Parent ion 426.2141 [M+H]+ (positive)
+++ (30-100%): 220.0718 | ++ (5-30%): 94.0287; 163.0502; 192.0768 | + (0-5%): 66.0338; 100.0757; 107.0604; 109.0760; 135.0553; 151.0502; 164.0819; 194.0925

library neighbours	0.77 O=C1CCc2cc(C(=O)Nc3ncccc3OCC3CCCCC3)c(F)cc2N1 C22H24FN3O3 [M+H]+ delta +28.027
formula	C22H27N5O4
smiles	Cn1c(=O)c2cc(C(=O)Nc3ccc(CCN4CCOCC4)cc3)n(C)c2n(C)c1=O
instrument	Orbitrap ID-X
collision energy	60% (normalized)
